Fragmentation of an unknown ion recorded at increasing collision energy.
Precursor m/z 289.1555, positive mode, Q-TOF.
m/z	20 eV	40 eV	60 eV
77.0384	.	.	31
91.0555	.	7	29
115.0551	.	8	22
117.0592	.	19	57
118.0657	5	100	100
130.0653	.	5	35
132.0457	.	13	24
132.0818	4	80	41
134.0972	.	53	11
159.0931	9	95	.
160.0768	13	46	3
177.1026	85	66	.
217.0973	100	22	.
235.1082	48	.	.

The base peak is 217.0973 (C12H13N2O2+) when the collision energy is low and 118.0657 (C8H8N+) when it is high.
1. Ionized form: [M+H]+
2. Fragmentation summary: 235.1082 C12H15N2O3+; 217.0973 C12H13N2O2+; 177.1026 C10H13N2O+; 160.0768 C10H10NO+; 159.0931 C10H11N2+; 134.0972 C9H12N+; 132.0818 C9H10N+; 132.0457 C8H6NO+
3. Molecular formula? C16H20N2O3
4. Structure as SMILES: CC1CN(C(=O)COCC2CC2)c2ccccc2C(=O)N1
